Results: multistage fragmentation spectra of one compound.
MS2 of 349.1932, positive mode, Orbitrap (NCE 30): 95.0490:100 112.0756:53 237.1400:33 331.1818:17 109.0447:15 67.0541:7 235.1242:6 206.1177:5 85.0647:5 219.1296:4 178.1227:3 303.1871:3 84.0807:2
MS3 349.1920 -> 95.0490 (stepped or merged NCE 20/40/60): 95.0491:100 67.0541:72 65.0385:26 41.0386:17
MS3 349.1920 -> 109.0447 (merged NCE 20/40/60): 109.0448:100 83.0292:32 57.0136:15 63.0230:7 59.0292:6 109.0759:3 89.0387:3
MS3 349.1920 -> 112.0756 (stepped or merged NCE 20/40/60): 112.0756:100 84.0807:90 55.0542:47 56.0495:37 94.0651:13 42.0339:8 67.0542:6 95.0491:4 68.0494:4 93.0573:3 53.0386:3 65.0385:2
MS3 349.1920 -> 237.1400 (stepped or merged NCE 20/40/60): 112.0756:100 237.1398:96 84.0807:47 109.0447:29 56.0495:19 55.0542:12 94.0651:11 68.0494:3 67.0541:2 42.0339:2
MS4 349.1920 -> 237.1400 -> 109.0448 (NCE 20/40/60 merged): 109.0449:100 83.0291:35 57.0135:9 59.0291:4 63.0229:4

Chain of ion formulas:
C19H26FN2O3+ -(C13H19FN2O2)-> C6H7O+
C19H26FN2O3+ -(C12H20N2O3)-> C7H6F+
C19H26FN2O3+ -(C13H16FNO2)-> C6H10NO+
C19H26FN2O3+ -(C6H8O2)-> C13H18FN2O+ -(C6H12N2O)-> C7H6F+
What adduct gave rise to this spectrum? [M+H]+
What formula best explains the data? C19H25FN2O3
Proposed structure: O=C(NCc1ccc(F)cc1)C1CCN(C(=O)C2(O)CCCC2)CC1
